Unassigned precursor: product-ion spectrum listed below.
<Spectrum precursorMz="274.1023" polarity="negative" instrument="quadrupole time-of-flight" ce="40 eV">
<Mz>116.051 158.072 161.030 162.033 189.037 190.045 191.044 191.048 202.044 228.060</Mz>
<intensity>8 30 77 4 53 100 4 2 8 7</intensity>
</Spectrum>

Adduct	[M-H]-
Formula	C14H17N3OS
Groups	thioether, benzene ring
Smiles	Cc1ccc(-c2nnc(SCC3CCCO3)[nH]2)cc1
Name	3-(4-methylphenyl)-5-{[(oxolan-2-yl)methyl]sulfanyl}-4H-1,2,4-triazole
